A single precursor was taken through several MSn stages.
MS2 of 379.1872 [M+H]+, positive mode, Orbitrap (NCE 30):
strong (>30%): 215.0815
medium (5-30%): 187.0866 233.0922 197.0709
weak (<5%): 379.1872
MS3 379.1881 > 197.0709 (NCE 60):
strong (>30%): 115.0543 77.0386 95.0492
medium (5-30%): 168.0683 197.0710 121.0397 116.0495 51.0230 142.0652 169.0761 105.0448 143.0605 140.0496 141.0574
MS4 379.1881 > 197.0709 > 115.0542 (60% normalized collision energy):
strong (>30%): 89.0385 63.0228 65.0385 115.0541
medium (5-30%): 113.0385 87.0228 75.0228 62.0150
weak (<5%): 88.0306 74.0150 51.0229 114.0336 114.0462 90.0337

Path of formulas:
C20H23N6O2+ -(C8H14N4O)-> C12H9N2O+
Question: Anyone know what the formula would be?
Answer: C20H22N6O2
Question: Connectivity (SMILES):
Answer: CCOc1cn(-c2ccccc2)nc1C(=O)N1CCN(c2ncccn2)CC1
